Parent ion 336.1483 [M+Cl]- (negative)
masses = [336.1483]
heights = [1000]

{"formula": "C17H23N3O2", "rdbe": "8", "instrument": "Orbitrap ID-X", "collision_energy": "NCE 15%"}
